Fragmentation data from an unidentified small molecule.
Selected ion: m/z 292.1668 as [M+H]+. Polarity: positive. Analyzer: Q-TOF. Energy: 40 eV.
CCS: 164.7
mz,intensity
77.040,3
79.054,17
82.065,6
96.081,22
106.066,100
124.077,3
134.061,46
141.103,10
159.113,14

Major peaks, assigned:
134.061 C8H8NO+; 106.066 C7H8N+; 96.081 C6H10N+
Formula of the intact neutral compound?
C15H21N3O3
Which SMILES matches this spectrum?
C1(O)(CC(N)=O)CCCN(C(=O)c2cc[nH]c2C2CC2)C1
Compound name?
2-[1-(2-cyclopropyl-1H-pyrrole-3-carbonyl)-3-hydroxypiperidin-3-yl]acetamide
